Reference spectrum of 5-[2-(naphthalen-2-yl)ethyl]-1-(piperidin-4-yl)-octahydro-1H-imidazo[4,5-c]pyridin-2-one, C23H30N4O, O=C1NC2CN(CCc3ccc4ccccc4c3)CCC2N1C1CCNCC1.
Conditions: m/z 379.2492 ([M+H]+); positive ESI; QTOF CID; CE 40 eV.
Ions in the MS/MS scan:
{82.0656, 11%}
{84.0811, 100%}
{125.0716, 2%}
{154.0985, 84%}
{155.0862, 45%}
{156.1135, 5%}
{210.1281, 14%}
{236.1435, 14%}
{237.1711, 3%}
{279.1492, 20%}
{296.1759, 82%}
{362.2227, 13%}
{379.2496, 66%}
CCS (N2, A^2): 179.8
